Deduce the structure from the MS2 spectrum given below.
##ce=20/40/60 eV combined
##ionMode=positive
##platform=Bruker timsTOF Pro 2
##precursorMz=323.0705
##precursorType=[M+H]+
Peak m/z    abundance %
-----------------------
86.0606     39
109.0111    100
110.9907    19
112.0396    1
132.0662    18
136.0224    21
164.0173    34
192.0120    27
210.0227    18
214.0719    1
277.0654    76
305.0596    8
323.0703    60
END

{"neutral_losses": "H2O (water) to 305.0596; CH2O2 (formic acid (or H2O + CO)) to 277.0654", "formula": "C14H14N2O5S", "groups": "carboxylic acid; amide; morpholine; thiophene", "smiles": "O=C(O)C1COCCN1C(=O)Cc1coc(-c2cccs2)n1"}
